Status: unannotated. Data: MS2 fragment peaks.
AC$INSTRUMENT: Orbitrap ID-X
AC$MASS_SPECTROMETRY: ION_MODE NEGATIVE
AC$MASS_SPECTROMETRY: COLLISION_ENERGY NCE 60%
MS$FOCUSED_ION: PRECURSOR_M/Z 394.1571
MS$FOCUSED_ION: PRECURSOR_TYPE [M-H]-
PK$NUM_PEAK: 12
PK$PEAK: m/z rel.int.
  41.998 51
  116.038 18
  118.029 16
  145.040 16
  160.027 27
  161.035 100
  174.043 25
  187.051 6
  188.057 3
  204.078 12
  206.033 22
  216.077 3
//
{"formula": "C22H22FN3O3", "smiles": "O=C(c1ccc(F)cc1)C1CCN(CCn2c(=O)[nH]c3ccccc3c2=O)CC1", "name": "Ketanserin"}
